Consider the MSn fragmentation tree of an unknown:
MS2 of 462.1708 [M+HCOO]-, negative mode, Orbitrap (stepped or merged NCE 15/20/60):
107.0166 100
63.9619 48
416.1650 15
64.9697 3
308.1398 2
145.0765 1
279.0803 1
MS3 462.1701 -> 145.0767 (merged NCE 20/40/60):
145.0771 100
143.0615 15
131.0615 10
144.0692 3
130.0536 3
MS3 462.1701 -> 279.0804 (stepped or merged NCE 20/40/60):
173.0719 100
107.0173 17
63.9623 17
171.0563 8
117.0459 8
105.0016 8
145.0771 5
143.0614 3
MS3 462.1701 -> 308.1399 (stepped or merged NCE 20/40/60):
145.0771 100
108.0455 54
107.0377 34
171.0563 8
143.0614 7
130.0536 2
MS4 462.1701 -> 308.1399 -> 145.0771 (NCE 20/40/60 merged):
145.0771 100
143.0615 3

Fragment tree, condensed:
C22H28N3O6S- -(C13H19NO6S)-> C9H9N2-
C22H28N3O6S- -(C9H13NO3)-> C13H15N2O3S-
C22H28N3O6S- -(C4H10O4S)-> C18H18N3O2- -(C9H9NO2)-> C9H9N2-
1. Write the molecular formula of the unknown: C21H27N3O4S
2. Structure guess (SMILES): CCCS(=O)(=O)N1CCCc2cc(NC(=O)Nc3ccccc3OCC)ccc21
